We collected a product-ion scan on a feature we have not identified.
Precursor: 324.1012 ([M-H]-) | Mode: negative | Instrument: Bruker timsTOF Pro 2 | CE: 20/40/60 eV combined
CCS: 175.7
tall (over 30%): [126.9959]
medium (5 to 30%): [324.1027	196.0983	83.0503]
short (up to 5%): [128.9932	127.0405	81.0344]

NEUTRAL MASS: 325.1081
FRAGMENTS: 196.0983 C10H14NO3-, 126.9959 C6H4ClO-, 83.0503 C5H7O-, 81.0344 C5H5O-
FORMULA: C16H20ClNO4
RDBE: 7
SMILES: O=C(O)CCCCC(=O)N1CCC(Oc2cccc(Cl)c2)C1
NAME: 6-[3-(3-chlorophenoxy)pyrrolidin-1-yl]-6-oxohexanoic acid
